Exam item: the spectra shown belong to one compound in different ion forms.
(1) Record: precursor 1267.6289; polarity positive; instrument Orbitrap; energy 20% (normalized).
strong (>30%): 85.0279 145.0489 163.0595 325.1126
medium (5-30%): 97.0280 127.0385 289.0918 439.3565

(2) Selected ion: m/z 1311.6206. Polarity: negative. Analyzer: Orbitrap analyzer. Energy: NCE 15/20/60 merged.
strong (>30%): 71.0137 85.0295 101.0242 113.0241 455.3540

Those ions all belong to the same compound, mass 1266.6216 from 1267.6289 as [M+H]+, 1266.6224 from 1311.6206 as [M+HCOO]-.
Q: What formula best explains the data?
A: C60H98O28
Q: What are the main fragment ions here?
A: from the [M+H]+ precursor, 325.1126 C12H21O10+, 163.0595 C6H11O5+, 145.0489 C6H9O4+, 127.0385 C6H7O3+, 85.0279 C4H5O2+
Q: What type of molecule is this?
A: Lipids and lipid-like molecules > Prenol lipids
Q: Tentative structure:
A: CC1(C)CCC2(C(=O)OC3OC(CO)C(O)C(O)C3O)CCC3(C)C(=CCC4C5(C)CCC(OC6OC(CO)C(O)C(OC7OC(CO)C(O)C(OC8OC(CO)C(O)C(O)C8O)C7O)C6OC6OC(CO)C(O)C(O)C6O)C(C)(C)C5CCC43C)C2C1
Q: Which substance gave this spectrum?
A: Congmunoside X
Q: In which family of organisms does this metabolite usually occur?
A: Araliaceae
